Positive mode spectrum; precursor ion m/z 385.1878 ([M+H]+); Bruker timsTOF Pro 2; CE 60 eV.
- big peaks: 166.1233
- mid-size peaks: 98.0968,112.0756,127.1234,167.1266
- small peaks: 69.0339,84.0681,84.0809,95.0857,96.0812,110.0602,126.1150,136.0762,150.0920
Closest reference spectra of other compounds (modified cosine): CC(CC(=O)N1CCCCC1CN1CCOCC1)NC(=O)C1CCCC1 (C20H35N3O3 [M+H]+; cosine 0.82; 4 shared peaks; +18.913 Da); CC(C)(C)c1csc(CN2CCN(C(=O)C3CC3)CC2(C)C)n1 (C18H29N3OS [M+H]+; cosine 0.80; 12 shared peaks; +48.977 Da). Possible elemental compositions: C20H30ClFN2S (+0.8 ppm), C20H24N4O4 (+2.0 ppm), C12H29ClN8O2S (-4.5 ppm); 85 CHNOPSFCl formulas within 10 ppm. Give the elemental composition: C20H24N4O4. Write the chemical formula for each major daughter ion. 166.1233 C10H16NO+; 150.0920 C9H12NO+; 136.0762 C8H10NO+; 127.1234 C7H15N2+; 112.0756 C6H10NO+; 98.0968 C6H12N+; 96.0812 C6H10N+. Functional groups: amide; tertiary amine; benzene ring; piperazine. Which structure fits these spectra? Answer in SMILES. CC1(C)CN(C(=O)C2CC2)CCN1Cc1nc(-c2ccc3c(c2)OCO3)no1.
